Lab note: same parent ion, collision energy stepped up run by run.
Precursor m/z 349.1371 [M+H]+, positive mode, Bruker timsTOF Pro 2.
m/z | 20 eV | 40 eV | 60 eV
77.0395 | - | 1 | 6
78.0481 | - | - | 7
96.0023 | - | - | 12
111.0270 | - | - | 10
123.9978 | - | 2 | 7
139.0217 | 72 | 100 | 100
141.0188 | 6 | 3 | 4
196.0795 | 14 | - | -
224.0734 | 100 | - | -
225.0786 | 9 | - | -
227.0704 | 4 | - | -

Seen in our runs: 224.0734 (C11H14NO2S+) tops the low-energy scan, 139.0217 (C7H7OS+) tops the high-energy scan.
{"fragments": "224.0734 C11H14NO2S+; 196.0795 C10H14NOS+; 139.0217 C7H7OS+; 96.0023 C5H4S+", "formula": "C18H21FN2O2S", "name": "2-[N-ethyl-1-(5-ethylthiophen-2-yl)formamido]-N-[(4-fluorophenyl)methyl]acetamide", "smiles": "CCc1ccc(C(=O)N(CC)CC(=O)NCc2ccc(F)cc2)s1"}
